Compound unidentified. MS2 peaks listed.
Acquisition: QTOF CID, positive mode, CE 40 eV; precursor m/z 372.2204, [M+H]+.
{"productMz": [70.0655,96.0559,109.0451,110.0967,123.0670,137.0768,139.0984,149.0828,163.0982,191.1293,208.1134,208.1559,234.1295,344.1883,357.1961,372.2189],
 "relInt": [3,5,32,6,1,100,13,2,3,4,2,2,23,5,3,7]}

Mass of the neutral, [M+H]+ basis: 372.2204 - 1.0073 = 371.2131 Da
Elemental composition C20H26FN5O (+2.7 ppm, RDBE 10), picked from 40 formulas within 10 ppm.
Taking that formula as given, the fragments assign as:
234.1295 C14H17FNO+, loss of C6H10N4
139.0984 C6H11N4+, loss of C14H16FNO
137.0768 C9H10F+, loss of C11H17N5O
110.0967 C7H12N+, loss of C13H15FN4O
109.0451 C7H6F+, loss of C13H21N5O; fluorobenzyl
Candidate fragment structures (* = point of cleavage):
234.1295 *C1CCN(C(=O)C(C)(C)c2ccccc2F)C1
139.0984 *N(C)Cc1nccc(N)n1
137.0768 *C(C)(C)c1ccccc1F
Result: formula C20H26FN5O, SMILES CN(Cc1nccc(N)n1)C1CCN(C(=O)C(C)(C)c2ccccc2F)C1
